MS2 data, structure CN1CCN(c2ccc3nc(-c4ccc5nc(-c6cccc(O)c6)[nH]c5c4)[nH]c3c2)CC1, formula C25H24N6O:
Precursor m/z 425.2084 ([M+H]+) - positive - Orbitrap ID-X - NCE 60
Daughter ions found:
m/z 368.150 100.0 <C22H18N5O+> | 425.209 72.9 <C25H25N6O+> | 58.065 59.2 <C3H8N+> | 354.135 57.7 <C21H16N5O+> | 131.060 54.2 | 70.065 41.1 <C4H8N+> | 326.116 40.1 <C20H14N4O+> | 133.076 39.2 | 366.135 37.9 <C22H16N5O+> | 340.120 37.1 <C20H14N5O+> | 72.080 35.9 <C4H10N+> | 106.065 30.9.
